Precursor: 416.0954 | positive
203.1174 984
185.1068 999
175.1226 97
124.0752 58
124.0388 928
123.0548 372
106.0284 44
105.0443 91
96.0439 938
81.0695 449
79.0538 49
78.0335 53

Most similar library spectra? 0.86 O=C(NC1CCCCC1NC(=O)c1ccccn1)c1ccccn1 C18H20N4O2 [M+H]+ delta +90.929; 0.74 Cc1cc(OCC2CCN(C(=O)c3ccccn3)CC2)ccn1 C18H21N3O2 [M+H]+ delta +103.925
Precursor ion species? [M+H]+
Mass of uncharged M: 415.0895
Best-fit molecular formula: C20H22BrN3O2
Assign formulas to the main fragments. 203.1174 C12H15N2O+; 185.1068 C12H13N2+; 175.1226 C11H15N2+; 123.0548 C6H7N2O+; 81.0695 C6H9+
Rings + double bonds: 11
Can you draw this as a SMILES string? n1ccccc1C(=O)NC1(C(=O)Nc2ccc(C)c(Br)c2)CCCCC1
Putative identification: N-{1-[(3-bromo-4-methylanilino)carbonyl]cyclohexyl}-2-pyridinecarboxamide
Instrument: Orbitrap ID-X
CE: 60% (normalized)
